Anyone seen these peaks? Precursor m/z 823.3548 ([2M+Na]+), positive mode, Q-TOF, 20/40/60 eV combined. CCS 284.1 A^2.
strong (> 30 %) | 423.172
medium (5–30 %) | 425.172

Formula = C22H28N2O3S
